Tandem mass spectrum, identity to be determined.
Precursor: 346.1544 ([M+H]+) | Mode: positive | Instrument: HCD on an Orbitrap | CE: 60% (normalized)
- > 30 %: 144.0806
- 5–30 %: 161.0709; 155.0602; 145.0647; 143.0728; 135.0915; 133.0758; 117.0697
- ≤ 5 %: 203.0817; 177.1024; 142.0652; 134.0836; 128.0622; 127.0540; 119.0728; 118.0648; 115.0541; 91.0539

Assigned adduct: [M+H]+. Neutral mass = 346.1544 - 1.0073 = 345.1471 Da.
Mass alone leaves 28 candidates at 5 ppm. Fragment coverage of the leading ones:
C11H17F2N9O2 -0.6 ppm, 94%
C16H20ClN7 +0.7 ppm, 95%
C21H19N3O2 -1.7 ppm, 100%
C14H16FN9O +2.7 ppm, 99%
Tie-break: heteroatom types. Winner C21H19N3O2 (-1.7 ppm, RDBE 14); runner-up C14H16FN9O needs more element kinds.
Going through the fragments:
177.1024 C10H13N2O+, loss of C11H7NO
161.0709 C9H9N2O+, loss of C12H11NO
155.0602 C10H7N2+, loss of C11H13NO2
145.0647 C10H9O+, loss of C11H11N3O
144.0806 C10H10N+, loss of C11H10N2O2
143.0728 C10H9N+, loss of C11H11N2O2
135.0915 C8H11N2+, loss of C13H9NO2
133.0758 C8H9N2+, loss of C13H11NO2
Substructure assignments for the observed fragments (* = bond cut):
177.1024 *Nc1ccc2c(c1)CCN2C(C)=O
144.0806 *Nc1cccc2ccccc12
143.0728 *Nc1cccc2ccccc12
135.0915 *Nc1ccc2c(c1)CCN2*
Pretty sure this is 1-(1-acetyl-2,3-dihydroindol-5-yl)-3-naphthalen-1-ylurea, C21H19N3O2, SMILES CC(=O)N1CCc2cc(NC(=O)Nc3cccc4ccccc34)ccc21.
